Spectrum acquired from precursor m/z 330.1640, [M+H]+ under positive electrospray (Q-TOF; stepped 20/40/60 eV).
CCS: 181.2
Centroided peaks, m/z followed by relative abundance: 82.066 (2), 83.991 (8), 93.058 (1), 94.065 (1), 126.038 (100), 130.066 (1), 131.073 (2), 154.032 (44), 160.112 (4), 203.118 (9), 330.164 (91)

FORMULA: C18H23N3OS
SMILES: CCCc1ncc(C(=O)N2CCC(Cc3ccccn3)CC2)s1
